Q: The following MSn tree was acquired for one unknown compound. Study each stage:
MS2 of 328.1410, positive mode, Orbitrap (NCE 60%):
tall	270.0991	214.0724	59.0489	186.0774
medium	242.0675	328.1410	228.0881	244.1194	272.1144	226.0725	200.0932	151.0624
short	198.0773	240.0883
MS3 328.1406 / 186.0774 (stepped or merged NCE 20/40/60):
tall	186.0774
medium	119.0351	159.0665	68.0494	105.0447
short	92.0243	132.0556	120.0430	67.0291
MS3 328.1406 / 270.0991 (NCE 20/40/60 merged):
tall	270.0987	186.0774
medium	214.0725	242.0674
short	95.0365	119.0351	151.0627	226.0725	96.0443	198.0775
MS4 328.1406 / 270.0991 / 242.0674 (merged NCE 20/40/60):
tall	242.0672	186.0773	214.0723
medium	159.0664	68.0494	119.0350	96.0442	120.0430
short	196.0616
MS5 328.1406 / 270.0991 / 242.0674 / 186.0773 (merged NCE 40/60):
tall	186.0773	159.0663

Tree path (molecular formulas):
C16H18N5O3+, minus C3H6O gives C13H12N5O2+, minus C2H4 gives C11H8N5O2+, minus C2O2 gives C9H8N5+
1. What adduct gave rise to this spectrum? [M+H]+
2. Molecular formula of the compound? C16H17N5O3
3. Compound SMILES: COCCn1cnc2c(Nc3ccc4c(c3)OCCO4)ncnc21
